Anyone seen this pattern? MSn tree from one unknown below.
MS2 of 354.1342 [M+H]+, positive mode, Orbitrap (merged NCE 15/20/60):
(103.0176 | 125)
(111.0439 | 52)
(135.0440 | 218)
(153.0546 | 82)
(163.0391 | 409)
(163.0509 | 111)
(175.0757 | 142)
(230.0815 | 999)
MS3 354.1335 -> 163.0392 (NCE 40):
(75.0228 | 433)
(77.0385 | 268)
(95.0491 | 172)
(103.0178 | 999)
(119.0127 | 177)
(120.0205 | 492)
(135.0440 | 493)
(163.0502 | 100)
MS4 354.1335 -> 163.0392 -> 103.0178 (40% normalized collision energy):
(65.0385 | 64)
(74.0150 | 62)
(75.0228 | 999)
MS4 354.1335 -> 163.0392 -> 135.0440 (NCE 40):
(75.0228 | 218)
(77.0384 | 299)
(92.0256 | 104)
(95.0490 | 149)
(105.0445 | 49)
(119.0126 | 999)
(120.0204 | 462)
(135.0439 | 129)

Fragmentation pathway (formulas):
C20H20NO5+ -(C11H13NO2)-> C9H7O3+ -(C2H4O2)-> C7H3O+
C20H20NO5+ -(C11H13NO2)-> C9H7O3+ -(CO)-> C8H7O2+
{"formula": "C20H19NO5", "smiles": "COC(=O)c1ccc(C(=O)NCC#CCOc2ccccc2OC)cc1"}
